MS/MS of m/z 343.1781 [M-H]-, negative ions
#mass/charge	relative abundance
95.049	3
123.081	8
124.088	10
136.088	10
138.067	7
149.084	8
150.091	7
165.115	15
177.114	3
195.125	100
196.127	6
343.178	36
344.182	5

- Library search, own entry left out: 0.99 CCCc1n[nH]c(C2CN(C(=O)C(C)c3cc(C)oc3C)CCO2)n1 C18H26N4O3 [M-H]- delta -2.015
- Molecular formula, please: C18H24N4O3
- Product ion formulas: 195.125 C9H15N4O-; 165.115 C8H13N4-; 150.091 C9H12NO-; 149.084 C7H9N4-; 138.067 C6H8N3O-; 136.088 C7H10N3-; 124.088 C6H10N3-; 123.081 C8H11O-
- Tentative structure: C1COC(c2nc(CCC)n[nH]2)CN1C(=O)C(OC)c1ccccc1
- Instrument: Bruker timsTOF Pro 2
- Which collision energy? stepped 20/40/60 eV
- CCS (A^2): 185.2
